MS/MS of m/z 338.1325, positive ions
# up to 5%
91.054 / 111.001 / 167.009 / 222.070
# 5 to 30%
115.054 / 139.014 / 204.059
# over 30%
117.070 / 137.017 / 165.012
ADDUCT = [M+H]+
CANDIDATE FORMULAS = C19H19N3OS (+1.0 ppm), C16H17F6N (-3.8 ppm), C12H21F5NO2P (+6.6 ppm), C9H14F3N9O2 (+8.8 ppm); 58 CHNOPSFCl formulas within 10 ppm
FORMULA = C19H19N3OS
SMILES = O=C(Cc1cn2ccsc2n1)N(C1CC1)C1CCc2ccccc21
INSTRUMENT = Bruker timsTOF Pro 2
COLLISION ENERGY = 40 eV
CCS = 181.6
